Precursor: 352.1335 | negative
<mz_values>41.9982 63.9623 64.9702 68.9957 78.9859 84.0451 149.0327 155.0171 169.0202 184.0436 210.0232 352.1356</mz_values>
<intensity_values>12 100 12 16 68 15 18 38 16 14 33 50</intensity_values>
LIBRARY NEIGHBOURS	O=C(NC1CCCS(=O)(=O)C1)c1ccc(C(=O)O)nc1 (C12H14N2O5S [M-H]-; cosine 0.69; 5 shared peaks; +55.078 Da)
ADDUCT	[M-H]-
FORMULA	C16H23N3O4S
FRAGMENTS	155.0171 C7H7O2S-, 78.9859 CH3O2S-, 63.9623 O2S-
DIAGNOSTIC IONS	41.9982 = cyanate
SMILES	CC(CN1CCCC1=O)NC(=O)NCc1ccc(S(C)(=O)=O)cc1
INSTRUMENT	Orbitrap ID-X, MSn scans merged into one pseudo-MS2
COLLISION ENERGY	NCE 20/30/40/60 merged
